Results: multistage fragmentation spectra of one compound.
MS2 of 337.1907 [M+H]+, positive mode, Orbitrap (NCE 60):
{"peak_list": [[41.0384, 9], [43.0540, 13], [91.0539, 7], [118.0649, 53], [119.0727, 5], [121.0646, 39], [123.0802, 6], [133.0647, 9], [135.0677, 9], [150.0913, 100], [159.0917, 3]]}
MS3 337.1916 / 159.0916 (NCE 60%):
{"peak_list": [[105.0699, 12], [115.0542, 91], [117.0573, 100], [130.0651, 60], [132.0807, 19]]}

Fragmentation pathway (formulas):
C21H25N2O2+, minus C11H14O2 gives C10H11N2+
- Based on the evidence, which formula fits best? C21H24N2O2
- Structure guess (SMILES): COc1ccc(C(CNC(=O)C(C)C)c2c[nH]c3ccccc23)cc1
